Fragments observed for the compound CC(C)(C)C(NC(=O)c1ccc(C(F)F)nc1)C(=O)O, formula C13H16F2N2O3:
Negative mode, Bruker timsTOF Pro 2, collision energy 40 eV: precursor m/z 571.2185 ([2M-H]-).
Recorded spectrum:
intense [above 30% of base peak]: 285.106 [C13H15F2N2O3-] 241.116 [C12H15F2N2O-]
moderate [5-30%]: 128.032 [C6H4F2N-]
faint [below 5%]: 221.110
Collision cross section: 230.8
